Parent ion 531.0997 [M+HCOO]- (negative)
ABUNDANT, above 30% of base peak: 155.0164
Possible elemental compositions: C16H19ClN8O8 (+0.1 ppm), C24H23ClN2O5S (-0.3 ppm), C17H23ClN8O3S2 (-1.7 ppm); 237 CHNOPSFCl formulas within 5 ppm
Which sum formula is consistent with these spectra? C24H23ClN2O5S
What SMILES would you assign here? c1(C)ccc(S(=O)(=O)N(CC(=O)Nc2ccc3c(c2)OCCO3)Cc2ccc(Cl)cc2)cc1
Best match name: 2-{(4-chlorobenzyl)[(4-methylphenyl)sulfonyl]amino}-N-(2,3-dihydro-1,4-benzodioxin-6-yl)acetamide
Which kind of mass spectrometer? Orbitrap ID-X
CE: 20% (normalized)
